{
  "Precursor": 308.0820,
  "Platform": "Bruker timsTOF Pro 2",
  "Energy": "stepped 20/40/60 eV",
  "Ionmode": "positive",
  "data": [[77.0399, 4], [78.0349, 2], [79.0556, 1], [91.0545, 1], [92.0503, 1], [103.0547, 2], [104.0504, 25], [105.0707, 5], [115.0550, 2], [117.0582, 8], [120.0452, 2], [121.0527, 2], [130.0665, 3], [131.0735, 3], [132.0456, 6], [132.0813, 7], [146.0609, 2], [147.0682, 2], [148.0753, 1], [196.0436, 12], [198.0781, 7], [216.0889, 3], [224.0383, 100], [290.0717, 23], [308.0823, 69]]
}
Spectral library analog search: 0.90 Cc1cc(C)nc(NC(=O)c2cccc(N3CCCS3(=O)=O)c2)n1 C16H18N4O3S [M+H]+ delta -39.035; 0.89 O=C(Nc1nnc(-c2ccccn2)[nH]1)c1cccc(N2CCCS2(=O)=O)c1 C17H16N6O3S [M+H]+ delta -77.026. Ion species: [M+H]+. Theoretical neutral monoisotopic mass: 307.0739. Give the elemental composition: C12H13N5O3S. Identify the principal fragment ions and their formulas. 290.0717 C12H12N5O2S+; 224.0383 C10H10NO3S+; 198.0781 C10H8N5+; 196.0436 C9H10NO2S+; 132.0813 C9H10N+; 132.0456 C8H6NO+; 117.0582 C8H7N+; 104.0504 C7H6N+. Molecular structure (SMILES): O=C(Nc1nnc[nH]1)c1cccc(N2CCCS2(=O)=O)c1.
